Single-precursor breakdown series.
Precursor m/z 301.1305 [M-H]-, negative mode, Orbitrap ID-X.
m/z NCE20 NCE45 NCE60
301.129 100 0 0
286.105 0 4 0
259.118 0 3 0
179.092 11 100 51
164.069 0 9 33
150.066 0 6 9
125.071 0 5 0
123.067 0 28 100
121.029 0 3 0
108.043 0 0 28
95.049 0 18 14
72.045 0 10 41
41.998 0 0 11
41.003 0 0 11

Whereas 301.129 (C15H17N4O3-) is the most intense fragment under gentle conditions, 123.067 (C5H7N4-) prevails under harsh ones.
1. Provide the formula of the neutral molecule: C15H18N4O3
2. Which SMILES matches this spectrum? Cc1cc(C(=O)Nc2nn(C)c3c2CC(C)C(=O)N3)c(C)o1
